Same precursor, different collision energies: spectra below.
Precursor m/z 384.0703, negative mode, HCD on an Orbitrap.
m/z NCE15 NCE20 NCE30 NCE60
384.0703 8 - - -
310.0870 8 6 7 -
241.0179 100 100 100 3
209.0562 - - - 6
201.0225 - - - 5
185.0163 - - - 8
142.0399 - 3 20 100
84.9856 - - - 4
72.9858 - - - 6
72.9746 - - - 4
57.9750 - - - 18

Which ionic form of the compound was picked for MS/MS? [M-H]-. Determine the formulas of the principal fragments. 241.0179 C11H5N4OS-. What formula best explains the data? C16H15N7OS2. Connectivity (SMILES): CC(C)c1nnc(NC(=O)CSc2nnc3c(n2)[nH]c2ccccc23)s1.
